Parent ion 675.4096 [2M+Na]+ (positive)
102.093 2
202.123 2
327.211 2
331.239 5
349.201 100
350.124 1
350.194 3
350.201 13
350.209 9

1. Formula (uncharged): C19H26N4O
2. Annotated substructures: amide; tertiary amine; benzene ring; pyrazole
3. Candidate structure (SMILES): Cc1ccc(CN(CC(=O)Nc2c(C)nn(C)c2C)C2CC2)cc1
4. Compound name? 2-{cyclopropyl[(4-methylphenyl)methyl]amino}-N-(1,3,5-trimethyl-1H-pyrazol-4-yl)acetamide
5. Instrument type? Bruker timsTOF Pro 2
6. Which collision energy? 40 eV
7. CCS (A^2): 259.5
